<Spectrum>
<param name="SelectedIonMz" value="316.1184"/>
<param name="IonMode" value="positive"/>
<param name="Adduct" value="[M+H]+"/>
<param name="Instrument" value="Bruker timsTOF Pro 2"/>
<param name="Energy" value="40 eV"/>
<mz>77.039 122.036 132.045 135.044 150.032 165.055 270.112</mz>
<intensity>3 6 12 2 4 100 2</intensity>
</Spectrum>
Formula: C17H17NO5
Smiles: COc1ccc(C(=O)Nc2cccc(CC(=O)O)c2)c(OC)c1
Name: 2-[3-(2,4-dimethoxybenzamido)phenyl]acetic acid
